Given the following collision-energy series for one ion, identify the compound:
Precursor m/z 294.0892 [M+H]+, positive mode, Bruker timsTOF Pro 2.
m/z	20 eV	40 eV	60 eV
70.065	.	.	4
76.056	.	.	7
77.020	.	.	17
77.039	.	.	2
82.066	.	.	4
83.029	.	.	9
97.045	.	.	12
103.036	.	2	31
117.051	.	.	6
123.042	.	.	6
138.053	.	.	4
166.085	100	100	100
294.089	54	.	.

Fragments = 166.085 C7H11F3N+; 103.036 C5H5F2+; 97.045 C6H6F+; 77.020 C3H3F2+
Formula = C11H14F3N3OS
Smiles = O=C(CN1CCCC(C(F)(F)F)C1)Nc1nccs1
